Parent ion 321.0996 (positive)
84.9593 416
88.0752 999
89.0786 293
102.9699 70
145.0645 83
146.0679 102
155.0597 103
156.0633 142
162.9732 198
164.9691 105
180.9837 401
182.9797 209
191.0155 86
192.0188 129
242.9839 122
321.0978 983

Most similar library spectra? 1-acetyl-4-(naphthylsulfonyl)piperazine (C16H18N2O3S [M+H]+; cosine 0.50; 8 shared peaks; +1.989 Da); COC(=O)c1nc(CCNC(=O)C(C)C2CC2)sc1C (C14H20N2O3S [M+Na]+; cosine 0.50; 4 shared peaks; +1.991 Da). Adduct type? [M+NH4]+. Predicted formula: C16H14ClNO3. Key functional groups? benzene ring; aryl chloride. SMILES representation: c1ccc(Cl)c(OCCn2c(=O)oc3ccc(C)cc32)c1. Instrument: Orbitrap ID-X. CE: NCE 20/30/60 merged.
